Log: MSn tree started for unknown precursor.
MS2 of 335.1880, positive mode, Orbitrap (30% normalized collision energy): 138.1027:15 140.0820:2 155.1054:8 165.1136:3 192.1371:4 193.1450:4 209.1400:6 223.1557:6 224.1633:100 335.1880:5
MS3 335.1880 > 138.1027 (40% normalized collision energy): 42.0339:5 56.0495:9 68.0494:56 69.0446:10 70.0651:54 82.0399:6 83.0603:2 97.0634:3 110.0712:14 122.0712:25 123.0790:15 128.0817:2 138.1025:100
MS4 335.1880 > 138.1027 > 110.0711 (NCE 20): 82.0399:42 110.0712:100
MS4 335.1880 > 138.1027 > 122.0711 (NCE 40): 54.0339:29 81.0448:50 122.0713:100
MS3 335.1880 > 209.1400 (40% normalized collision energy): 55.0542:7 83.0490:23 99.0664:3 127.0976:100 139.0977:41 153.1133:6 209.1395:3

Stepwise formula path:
C17H24FN4O2+ -(C7H7FO)-> C10H17N4O+
Adduct	[M+H]+
Formula	C17H23FN4O2
Smiles	COC1CCN(c2nnc(C(C)Oc3ccccc3F)n2C)CC1
